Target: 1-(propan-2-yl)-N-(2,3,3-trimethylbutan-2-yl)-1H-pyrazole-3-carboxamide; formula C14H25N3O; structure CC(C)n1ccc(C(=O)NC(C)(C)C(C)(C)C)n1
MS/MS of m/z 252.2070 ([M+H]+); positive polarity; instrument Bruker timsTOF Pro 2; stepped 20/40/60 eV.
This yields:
m/z 95.0244: 79, m/z 137.0716: 100, m/z 154.0981: 40
Ion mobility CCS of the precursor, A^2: 163.5
